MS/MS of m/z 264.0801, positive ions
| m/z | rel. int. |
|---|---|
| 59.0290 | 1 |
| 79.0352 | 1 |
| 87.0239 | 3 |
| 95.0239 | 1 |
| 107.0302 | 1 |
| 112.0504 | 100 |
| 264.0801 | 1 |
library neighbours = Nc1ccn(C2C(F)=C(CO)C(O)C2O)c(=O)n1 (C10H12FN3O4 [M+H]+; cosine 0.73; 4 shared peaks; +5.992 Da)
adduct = [M+H]+
formula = C9H11F2N3O4
precursor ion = C9H12F2N3O4+
fragments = 112.0504 C4H6N3O+
smiles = Nc1ccn(C2OC(CO)C(O)C2(F)F)c(=O)n1
name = gemcitabine
main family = Trichocomaceae
instrument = Orbitrap ID-X
collision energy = NCE 30%
